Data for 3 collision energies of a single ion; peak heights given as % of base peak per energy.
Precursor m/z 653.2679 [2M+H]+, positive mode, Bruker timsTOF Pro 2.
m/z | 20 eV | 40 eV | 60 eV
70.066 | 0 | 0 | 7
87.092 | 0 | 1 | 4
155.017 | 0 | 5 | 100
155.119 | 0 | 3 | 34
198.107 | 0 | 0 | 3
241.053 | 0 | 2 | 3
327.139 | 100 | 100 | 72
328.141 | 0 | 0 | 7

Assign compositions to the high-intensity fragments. 155.119 C8H15N2O+; 155.017 C7H7O2S+
What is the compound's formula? C15H22N2O4S
Annotated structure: COc1ccc(S(=O)(=O)CC(C)C(=O)N2CCC(N)C2)cc1
